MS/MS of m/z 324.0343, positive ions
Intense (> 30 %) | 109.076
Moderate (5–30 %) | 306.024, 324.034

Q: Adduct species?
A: [M+H]+
Q: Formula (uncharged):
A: C13H14BrN3O2
Q: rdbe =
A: 8
Q: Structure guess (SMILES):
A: O=C(O)c1cc(Br)cc(NCCCn2cccn2)c1
Q: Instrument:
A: Orbitrap ID-X
Q: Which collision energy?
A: NCE 15%
